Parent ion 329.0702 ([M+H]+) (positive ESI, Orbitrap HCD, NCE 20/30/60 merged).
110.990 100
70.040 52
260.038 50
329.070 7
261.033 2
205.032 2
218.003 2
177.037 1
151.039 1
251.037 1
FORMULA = C15H12N4O3S
PRECURSOR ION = C15H13N4O3S+
SMILES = COc1cc(C=Nn2cnnc2)ccc1OC(=O)c1cccs1
